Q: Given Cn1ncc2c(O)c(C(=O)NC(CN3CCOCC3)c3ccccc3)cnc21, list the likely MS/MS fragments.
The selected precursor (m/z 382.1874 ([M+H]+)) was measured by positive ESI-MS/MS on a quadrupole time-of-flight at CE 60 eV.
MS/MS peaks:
91.0549 (20) C7H7+;
103.0548 (38) C8H7+;
105.0706 (22) C8H9+;
120.0816 (26) C8H10N+;
148.0518 (10) C7H6N3O+;
175.0623 (100) C8H7N4O+;
176.0489 (56);
190.1239 (22) C12H16NO+
